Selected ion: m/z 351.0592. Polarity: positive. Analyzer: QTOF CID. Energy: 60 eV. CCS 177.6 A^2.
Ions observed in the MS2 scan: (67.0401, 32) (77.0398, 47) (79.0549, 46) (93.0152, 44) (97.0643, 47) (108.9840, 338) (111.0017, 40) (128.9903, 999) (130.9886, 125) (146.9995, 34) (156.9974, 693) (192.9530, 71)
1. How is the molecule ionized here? [M+H]+
2. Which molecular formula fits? C13H16ClFN2O4S
3. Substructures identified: amide, sulfonamide, benzene ring, aryl fluoride, aryl chloride
4. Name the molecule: 4-[(3-chloro-4-fluorobenzenesulfonamido)methyl]oxane-4-carboxamide
5. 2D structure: NC(=O)C1(CNS(=O)(=O)c2ccc(F)c(Cl)c2)CCOCC1
